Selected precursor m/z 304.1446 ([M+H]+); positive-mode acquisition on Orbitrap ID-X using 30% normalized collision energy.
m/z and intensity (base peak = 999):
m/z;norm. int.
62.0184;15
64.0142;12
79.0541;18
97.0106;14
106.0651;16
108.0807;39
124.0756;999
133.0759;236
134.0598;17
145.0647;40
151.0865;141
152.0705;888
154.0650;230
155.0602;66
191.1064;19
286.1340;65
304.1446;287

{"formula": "C19H17N3O", "smiles": "CCc1ccc(C(=O)NN=Cc2ccc3ccccc3c2)nc1"}
